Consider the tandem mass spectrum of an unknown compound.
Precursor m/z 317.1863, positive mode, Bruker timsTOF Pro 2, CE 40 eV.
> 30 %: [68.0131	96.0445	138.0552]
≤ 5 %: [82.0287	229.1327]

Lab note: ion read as [M+H]+, so M = 317.1863 - 1.0073 = 316.1790 Da.
Candidates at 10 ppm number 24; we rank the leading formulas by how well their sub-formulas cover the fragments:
C18H24N2O3 +1.0 ppm, 100%
C12H25N6O2P +4.3 ppm, 100%
C11H21FN8O2 +5.9 ppm, 100%
C14H20N8O +9.5 ppm, 100%
While C18H24N2O3 and C14H20N8O explain an equal share of the peaks, the assignment goes to C18H24N2O3 (+1.0 ppm, RDBE 8).
Fragments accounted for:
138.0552 C7H8NO2+, loss of C11H17NO
96.0445 C5H6NO+, loss of C13H19NO2
Cleaved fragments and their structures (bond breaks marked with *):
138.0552 *C(=O)c1c(CC)noc1C
Conclusion: N-(5-tert-butyl-2-methoxyphenyl)-3-ethyl-5-methyl-1,2-oxazole-4-carboxamide, C18H24N2O3, CCc1noc(C)c1C(=O)Nc1cc(C(C)(C)C)ccc1OC.
